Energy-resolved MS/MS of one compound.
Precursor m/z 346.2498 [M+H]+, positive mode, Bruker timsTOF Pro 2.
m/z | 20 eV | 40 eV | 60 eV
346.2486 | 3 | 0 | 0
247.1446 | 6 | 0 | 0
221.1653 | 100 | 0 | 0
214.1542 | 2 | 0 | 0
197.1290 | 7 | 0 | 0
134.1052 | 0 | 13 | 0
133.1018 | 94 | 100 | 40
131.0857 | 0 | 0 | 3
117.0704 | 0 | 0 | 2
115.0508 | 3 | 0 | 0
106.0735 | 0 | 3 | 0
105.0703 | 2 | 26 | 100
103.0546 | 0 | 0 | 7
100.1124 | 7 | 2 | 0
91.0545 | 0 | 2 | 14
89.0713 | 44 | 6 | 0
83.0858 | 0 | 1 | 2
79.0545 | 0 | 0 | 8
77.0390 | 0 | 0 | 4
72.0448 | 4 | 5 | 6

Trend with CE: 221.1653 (C13H21N2O+) dominant early, 105.0703 (C8H9+) dominant late.
FRAGMENTS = 221.1653 C13H21N2O+; 133.1018 C10H13+; 105.0703 C8H9+; 91.0545 C7H7+; 89.0713 C3H9N2O+
FORMULA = C20H31N3O2
SMILES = CCc1ccc(C(C)NC(=O)CCNC(=O)NC2CCCCC2)cc1
NAME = 3-[(cyclohexylcarbamoyl)amino]-N-[1-(4-ethylphenyl)ethyl]propanamide
